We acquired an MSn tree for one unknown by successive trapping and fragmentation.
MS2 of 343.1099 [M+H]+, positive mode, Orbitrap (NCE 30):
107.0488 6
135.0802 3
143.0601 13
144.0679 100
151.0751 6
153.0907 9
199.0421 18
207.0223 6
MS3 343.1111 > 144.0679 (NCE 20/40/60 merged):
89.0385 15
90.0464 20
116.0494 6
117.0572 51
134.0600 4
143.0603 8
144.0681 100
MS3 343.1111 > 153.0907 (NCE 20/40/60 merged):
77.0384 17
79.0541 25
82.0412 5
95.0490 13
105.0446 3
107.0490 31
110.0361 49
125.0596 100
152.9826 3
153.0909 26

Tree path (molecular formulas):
C18H19N2O3S+ -(C9H11O3S)-> C9H8N2+
Question: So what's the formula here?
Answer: C18H18N2O3S
Question: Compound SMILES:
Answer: CCOc1cc(C)ccc1S(=O)(=O)Nc1cccc2cccnc12
